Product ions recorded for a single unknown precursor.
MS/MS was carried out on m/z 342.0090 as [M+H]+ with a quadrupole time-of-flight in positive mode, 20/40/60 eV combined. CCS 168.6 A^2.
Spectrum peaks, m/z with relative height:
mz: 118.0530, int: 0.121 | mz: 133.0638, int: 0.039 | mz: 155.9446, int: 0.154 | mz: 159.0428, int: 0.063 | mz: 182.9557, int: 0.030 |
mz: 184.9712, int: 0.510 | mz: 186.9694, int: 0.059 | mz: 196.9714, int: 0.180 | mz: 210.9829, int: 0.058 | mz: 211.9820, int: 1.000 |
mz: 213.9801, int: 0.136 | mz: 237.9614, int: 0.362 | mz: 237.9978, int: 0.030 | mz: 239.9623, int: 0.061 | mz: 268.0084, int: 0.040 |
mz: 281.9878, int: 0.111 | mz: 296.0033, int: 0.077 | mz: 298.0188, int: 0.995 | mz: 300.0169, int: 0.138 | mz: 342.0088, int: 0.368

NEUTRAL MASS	341.0011
PRECURSOR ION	C12H13BrN3O4+
FRAGMENTS	298.0188 C11H13BrN3O2+, 296.0033 C11H11BrN3O2+, 281.9878 C10H9BrN3O2+, 268.0084 C10H11BrN3O+, 237.9614 C8H5BrN3O+, 211.9820 C7H7BrN3+, 196.9714 C7H6BrN2+, 118.0530 C7H6N2+
FORMULA	C12H12BrN3O4
RDBE	8
GROUPS	carboxylic acid; amide; methoxy; pyridine; imidazole; aryl bromide
SMILES	COC(C)(C(=O)O)C(=O)Nc1cnc2cc(Br)ccn12
